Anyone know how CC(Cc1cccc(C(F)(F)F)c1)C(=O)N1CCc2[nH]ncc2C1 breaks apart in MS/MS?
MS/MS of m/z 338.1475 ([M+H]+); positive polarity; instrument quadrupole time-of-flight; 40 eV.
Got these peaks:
strong (> 30 %): [122.072]
medium (5–30 %): [80.050 95.061 107.061 131.086 141.051 159.042 167.066 169.083 250.134 269.109 278.130 298.136]
weak (≤ 5 %): [91.054 124.087 149.077 210.102 212.088 222.103 241.115]
CCS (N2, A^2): 169.8
